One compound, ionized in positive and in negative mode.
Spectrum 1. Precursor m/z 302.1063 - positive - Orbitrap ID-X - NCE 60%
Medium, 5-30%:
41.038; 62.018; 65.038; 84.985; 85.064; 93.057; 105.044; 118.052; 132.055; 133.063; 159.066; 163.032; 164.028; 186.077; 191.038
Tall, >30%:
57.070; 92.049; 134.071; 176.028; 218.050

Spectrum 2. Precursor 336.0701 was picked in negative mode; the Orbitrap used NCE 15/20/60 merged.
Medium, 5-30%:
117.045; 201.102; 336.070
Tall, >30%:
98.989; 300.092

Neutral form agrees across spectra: 301.0990 from 302.1063 as [M+H]+, 301.1007 from 336.0701 as [M+Cl]-.
What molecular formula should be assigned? C14H15N5OS. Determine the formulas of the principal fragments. from the [M+H]+ precursor, 218.050 C9H8N5S+, 92.049 C6H6N+, 85.064 C5H9O+, 57.070 C4H9+, 41.038 C3H5+. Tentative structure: CC(C)CC(=O)Nc1cccc(-c2nn3cnnc3s2)c1. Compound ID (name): 3-methyl-N-[3-([1,2,4]triazolo[3,4-b][1,3,4]thiadiazol-6-yl)phenyl]butanamide.
